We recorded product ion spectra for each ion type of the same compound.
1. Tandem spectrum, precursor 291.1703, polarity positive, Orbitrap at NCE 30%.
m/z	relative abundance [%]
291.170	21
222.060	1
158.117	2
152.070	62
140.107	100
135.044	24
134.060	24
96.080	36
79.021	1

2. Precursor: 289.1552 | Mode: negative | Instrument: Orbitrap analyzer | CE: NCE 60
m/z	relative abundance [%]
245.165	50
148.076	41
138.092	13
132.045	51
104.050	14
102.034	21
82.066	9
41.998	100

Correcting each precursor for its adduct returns 290.1630 from 291.1703 as [M+H]+, 290.1625 from 289.1552 as [M-H]-.
- What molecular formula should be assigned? C16H22N2O3
- Assign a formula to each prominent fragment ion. from the [M-H]- precursor, 245.165 C15H21N2O-, 148.076 C9H10NO-, 132.045 C8H6NO-, 102.034 C7H4N-, 41.998 CNO-
- Proposed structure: O=C(CCC1CCCNC1)NCc1ccccc1C(=O)O
